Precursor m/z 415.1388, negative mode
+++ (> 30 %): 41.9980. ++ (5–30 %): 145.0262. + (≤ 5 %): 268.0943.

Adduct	[M-H]-
Candidate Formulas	C21H19F3N4O2 (+0.2 ppm), C11H26ClN8O5P (+2.0 ppm), C17H28Cl2F6 (-2.8 ppm), C16H28ClF2N2O4P (+4.2 ppm); 91 CHNOPSFCl formulas within 5 ppm
Formula	C21H19F3N4O2
Diagnostic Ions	41.9980 = cyanate
Smiles	O=C(NC1(c2nc(-c3ccncc3)no2)CCCCC1)c1ccc(C(F)(F)F)cc1
Instrument	Orbitrap ID-X
Collision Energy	NCE 60%
